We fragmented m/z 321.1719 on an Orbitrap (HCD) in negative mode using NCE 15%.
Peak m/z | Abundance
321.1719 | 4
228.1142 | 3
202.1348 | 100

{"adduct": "[M-H]-", "formula": "C19H22N4O", "precursor_ion": "C19H21N4O-", "fragments": "202.1348 C12H16N3-", "smiles": "CCC(C)C(NC(=O)Nc1ccccc1)c1nc2ccccc2[nH]1"}
